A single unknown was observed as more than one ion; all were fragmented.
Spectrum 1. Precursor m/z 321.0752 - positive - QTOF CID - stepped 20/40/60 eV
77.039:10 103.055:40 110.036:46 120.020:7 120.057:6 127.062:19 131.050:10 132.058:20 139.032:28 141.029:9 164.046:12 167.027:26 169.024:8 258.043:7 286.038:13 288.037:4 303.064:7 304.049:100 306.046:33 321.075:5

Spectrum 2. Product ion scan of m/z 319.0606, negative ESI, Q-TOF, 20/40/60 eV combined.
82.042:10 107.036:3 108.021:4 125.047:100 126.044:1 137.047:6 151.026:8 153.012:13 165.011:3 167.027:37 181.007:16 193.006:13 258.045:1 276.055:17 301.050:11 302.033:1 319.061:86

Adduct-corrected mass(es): 320.0679 from 321.0752 as [M+H]+; 320.0679 from 319.0606 as [M-H]-.
formula	C14H13ClN4O3
fragments	from the [M-H]- precursor, 276.055 C13H11ClN3O2-, 193.006 C10H6ClO2-, 181.007 C9H6ClO2-, 167.027 C9H8ClO-, 125.047 C4H5N4O-
smiles	C1Oc2ccc(Cl)cc2CC1C(=O)Nc1cn[nH]c1C(N)=O
